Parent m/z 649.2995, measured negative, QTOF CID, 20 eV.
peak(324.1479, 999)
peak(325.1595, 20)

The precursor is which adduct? [2M-H]-
Monoisotopic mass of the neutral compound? 325.1539
Molecular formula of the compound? C17H19N5O2
Assign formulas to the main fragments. 324.1479 C17H18N5O2-
